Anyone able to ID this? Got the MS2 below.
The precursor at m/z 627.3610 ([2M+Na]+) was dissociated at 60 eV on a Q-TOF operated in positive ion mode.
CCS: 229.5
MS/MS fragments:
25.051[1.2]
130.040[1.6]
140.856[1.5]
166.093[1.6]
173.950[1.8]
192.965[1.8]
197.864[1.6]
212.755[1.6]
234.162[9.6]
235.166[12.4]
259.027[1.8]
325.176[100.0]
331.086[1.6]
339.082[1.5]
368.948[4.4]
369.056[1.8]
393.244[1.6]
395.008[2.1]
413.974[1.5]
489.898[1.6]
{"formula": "C15H22N6O", "name": "1-[(2S)-2-[(1H-1,2,3-triazol-1-yl)methyl]pyrrolidin-1-yl]-2-(1,3,5-trimethyl-1H-pyrazol-4-yl)ethan-1-one", "smiles": "Cc1nn(C)c(C)c1CC(=O)N1CCCC1Cn1ccnn1"}
